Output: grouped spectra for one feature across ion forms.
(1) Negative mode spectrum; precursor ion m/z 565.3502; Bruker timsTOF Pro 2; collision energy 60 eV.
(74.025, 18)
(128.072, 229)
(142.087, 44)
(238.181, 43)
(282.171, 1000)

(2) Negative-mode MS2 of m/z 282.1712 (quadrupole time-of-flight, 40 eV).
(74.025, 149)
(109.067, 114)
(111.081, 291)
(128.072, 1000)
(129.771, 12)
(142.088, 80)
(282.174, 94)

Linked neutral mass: 283.1787 from 565.3502 as [2M-H]-, 283.1785 from 282.1712 as [M-H]-
- From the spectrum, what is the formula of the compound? C15H25NO4
- Which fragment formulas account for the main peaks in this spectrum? from the [M-H]- precursor, 142.088 C7H12NO2-; 128.072 C6H10NO2-; 111.081 C7H11O-; 109.067 C7H9O-; 74.025 C2H4NO2-
- Top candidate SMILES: CC1CCCC(OCC(=O)N2CCC(C(=O)O)CC2)C1
- Known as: 1-{2-[(3-methylcyclohexyl)oxy]acetyl}piperidine-4-carboxylic acid
